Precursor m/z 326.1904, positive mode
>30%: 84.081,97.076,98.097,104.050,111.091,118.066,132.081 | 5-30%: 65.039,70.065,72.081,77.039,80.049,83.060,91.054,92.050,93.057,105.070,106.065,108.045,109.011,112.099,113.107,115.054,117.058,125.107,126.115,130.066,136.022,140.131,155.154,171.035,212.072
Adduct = [M+H]+
Neutral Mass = 325.1824
Formula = C16H27N3O2S
Fragments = 132.081 C9H10N+, 98.097 C6H12N+, 84.081 C5H10N+
Smiles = CCN1CCN(C(C)CNc2ccccc2S(C)(=O)=O)CC1
Name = N-[2-(4-ethylpiperazin-1-yl)propyl]-2-methanesulfonylaniline
Instrument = Bruker timsTOF Pro 2
Collision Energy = 60 eV
Ccs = 171.5
